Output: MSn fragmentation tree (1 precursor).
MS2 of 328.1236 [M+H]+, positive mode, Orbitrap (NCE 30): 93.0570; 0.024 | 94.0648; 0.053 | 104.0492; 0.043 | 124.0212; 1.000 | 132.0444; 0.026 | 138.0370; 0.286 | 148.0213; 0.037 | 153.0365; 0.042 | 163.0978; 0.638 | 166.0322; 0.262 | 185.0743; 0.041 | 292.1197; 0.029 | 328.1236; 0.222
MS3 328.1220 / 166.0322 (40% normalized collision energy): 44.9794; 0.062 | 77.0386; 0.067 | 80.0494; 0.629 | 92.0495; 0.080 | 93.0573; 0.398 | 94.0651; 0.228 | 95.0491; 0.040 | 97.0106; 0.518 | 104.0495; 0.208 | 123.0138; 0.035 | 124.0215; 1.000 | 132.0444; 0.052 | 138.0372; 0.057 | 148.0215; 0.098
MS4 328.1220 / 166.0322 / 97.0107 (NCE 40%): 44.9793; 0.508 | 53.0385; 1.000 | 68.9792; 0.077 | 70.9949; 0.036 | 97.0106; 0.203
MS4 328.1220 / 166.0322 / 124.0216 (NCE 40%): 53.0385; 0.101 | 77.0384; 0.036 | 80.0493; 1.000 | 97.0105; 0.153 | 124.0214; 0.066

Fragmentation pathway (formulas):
C16H18N5OS+, minus C8H10N4 gives C8H8NOS+, minus C2H2O gives C6H6NS+
{"formula": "C16H17N5OS", "smiles": "CC(C)c1nnc2ccc(SCC(=O)Nc3ccccc3)nn12"}
